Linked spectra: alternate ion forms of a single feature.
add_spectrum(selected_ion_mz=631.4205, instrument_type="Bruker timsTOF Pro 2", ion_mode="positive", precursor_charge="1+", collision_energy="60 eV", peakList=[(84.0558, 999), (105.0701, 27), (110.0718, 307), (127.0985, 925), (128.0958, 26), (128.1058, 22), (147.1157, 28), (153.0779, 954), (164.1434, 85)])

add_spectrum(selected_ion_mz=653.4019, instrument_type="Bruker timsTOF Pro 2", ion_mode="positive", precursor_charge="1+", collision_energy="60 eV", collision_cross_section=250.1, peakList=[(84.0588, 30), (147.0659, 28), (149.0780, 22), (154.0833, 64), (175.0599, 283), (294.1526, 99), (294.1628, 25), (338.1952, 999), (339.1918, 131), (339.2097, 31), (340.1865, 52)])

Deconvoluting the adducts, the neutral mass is 315.2066 from 631.4205 as [2M+H]+; 315.2063 from 653.4019 as [2M+Na]+.
Formula	C17H25N5O
Fragments	from the [2M+H]+ precursor, 164.1434 C11H18N+; 153.0779 C6H9N4O+; 127.0985 C5H11N4+; 110.0718 C5H8N3+; 84.0558 C3H6N3+
Smiles	Cc1ccccc1C(C)(C)CNC(=O)NC(C)c1nncn1C
